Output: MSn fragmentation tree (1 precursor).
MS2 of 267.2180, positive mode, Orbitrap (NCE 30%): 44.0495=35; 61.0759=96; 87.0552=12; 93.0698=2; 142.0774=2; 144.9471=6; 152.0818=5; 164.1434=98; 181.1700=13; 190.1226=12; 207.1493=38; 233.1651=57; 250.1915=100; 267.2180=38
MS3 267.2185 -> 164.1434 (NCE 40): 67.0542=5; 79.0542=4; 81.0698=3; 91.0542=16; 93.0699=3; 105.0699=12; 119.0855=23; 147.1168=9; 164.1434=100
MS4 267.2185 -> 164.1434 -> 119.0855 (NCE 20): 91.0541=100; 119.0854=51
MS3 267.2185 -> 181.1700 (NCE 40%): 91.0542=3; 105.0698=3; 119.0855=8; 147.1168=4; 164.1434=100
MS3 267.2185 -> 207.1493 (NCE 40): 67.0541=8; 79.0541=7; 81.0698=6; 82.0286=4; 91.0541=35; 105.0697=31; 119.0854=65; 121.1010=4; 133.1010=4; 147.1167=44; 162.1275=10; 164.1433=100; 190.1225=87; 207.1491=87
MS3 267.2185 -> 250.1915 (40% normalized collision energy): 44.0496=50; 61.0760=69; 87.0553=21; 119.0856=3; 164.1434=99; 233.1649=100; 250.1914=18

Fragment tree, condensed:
C14H27N4O+ -(C3H9N3O)-> C11H18N+ -(C2H7N)-> C9H11+
C14H27N4O+ -(C3H6N2O)-> C11H21N2+
C14H27N4O+ -(C2H8N2)-> C12H19N2O+
C14H27N4O+ -(H3N)-> C14H24N3O+
{"adduct": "[M+H]+", "formula": "C14H26N4O", "smiles": "NCCNC(=O)NCC1(N)C2CC3CC(C2)CC1C3"}
